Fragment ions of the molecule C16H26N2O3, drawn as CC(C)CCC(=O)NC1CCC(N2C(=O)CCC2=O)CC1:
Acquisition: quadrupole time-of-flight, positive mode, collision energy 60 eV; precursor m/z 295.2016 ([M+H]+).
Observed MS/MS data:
# ProductMz,Int.,Ion
100.0397,100,C4H6NO2+
82.0288,9,C4H4NO+
81.0701,80,C6H9+
79.0546,44,C6H7+
77.0389,7,C6H5+
74.0608,2,C3H8NO+
72.0448,32,C3H6NO+
